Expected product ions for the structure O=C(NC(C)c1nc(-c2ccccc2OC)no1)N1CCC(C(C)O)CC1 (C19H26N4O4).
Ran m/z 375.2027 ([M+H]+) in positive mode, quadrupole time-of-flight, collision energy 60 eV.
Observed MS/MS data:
[67.054, 17] C5H7+
[69.070, 7] C5H9+
[70.065, 26] C4H8N+
[74.024, 11]
[77.039, 11] C6H5+
[83.073, 7] C5H9N+
[83.085, 11] C6H11+
[84.081, 12] C5H10N+
[88.039, 21]
[93.070, 9] C7H9+
[94.065, 7] C6H8N+
[95.086, 36] C7H11+
[96.081, 15] C6H10N+
[110.097, 8] C7H12N+
[112.112, 100] C7H14N+
[120.045, 18] C7H6NO+
[122.060, 9] C7H8NO+
[156.102, 21] C8H14NO2+
[175.050, 14] C9H7N2O2+
[177.053, 9]
CCS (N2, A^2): 192.4
